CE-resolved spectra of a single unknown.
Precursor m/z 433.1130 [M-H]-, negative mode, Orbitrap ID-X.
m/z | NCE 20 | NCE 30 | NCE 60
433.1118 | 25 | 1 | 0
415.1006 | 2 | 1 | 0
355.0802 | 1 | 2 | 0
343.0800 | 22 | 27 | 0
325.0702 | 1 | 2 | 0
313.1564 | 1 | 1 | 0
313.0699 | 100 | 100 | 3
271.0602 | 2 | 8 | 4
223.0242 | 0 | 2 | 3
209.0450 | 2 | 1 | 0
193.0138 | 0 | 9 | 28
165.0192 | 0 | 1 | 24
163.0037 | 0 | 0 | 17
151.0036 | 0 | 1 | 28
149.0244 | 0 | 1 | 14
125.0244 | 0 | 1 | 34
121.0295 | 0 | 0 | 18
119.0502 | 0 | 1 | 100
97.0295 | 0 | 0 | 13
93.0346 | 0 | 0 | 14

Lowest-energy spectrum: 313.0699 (C17H13O6-) on top. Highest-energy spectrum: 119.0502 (C8H7O-) on top.
fragments	343.0800 C18H15O7-; 313.0699 C17H13O6-; 193.0138 C9H5O5-; 165.0192 C8H5O4-; 163.0037 C8H3O4-; 151.0036 C7H3O4-; 149.0244 C8H5O3-; 125.0244 C6H5O3-
formula	C21H22O10
class	Flavonoid glycosides
smiles	O=C1CC(c2ccc(O)cc2)Oc2cc(O)c(C3OC(CO)C(O)C(O)C3O)c(O)c21
name	Naringenin-6-C-glucoside
